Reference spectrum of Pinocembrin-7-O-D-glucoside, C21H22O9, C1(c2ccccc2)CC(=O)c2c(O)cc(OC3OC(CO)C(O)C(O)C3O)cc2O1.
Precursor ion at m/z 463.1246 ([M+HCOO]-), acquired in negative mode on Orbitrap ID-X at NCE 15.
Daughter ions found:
peak_mz|Intensity %
417.1185|44
297.0757|4
255.0653|100
44.9977|3
